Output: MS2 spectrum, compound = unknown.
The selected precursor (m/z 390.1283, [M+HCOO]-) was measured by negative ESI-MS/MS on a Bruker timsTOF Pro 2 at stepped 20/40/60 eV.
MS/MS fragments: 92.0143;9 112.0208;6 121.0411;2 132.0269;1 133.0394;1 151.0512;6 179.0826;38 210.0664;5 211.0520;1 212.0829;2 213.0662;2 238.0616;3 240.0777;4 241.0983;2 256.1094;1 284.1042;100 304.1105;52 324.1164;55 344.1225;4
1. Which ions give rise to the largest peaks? 324.1164 C15H16F2N3O3-; 304.1105 C15H15FN3O3-; 284.1042 C15H14N3O3-; 210.0664 C12H8N3O-; 179.0826 C9H11N2O2-; 151.0512 C7H7N2O2-; 112.0208 C5H3FNO-; 92.0143 C5H2NO-
2. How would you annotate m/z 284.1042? C15H14N3O3-
3. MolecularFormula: C15H18F3N3O3
4. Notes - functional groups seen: amide; pyridine; pyrrolidine; trifluoromethyl
5. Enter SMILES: CCOc1nc(C)ccc1C(=O)N1CC(C(N)=O)C(C(F)(F)F)C1
6. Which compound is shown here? (3S,4S)-1-(2-ethoxy-6-methylpyridine-3-carbonyl)-4-(trifluoromethyl)pyrrolidine-3-carboxamide
